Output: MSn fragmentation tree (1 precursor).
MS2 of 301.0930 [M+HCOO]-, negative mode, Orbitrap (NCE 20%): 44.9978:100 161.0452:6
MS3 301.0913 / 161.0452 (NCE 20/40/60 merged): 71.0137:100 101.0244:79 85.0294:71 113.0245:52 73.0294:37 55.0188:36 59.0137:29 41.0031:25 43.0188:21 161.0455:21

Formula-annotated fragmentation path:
C13H17O8-, minus C7H8O3 gives C6H9O5-
Question: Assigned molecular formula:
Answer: C12H16O6
Question: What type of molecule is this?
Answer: Organic oxygen compounds > Organooxygen compounds > Carbohydrates and carbohydrate conjugates
Question: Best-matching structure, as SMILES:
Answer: OCC1OC(Oc2ccccc2)C(O)C(O)C1O
Question: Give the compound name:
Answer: Phenyl beta-D-glucopyranoside
